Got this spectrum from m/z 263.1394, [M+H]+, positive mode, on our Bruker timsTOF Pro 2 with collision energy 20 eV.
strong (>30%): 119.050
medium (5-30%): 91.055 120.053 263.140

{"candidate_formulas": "C7H18N8OS (-1.2 ppm), C14H18N2O3 (+1.5 ppm), C12H23O4P (-4.9 ppm), C8H19N6O2P (+5.4 ppm), C13H23ClO3 (-5.5 ppm); 13 CHNOPSFCl formulas within 10 ppm", "formula": "C14H18N2O3", "precursor_ion": "C14H19N2O3+", "rdbe": "7", "smiles": "CNC(=O)C1CN(C(=O)c2ccccc2C)CCO1"}
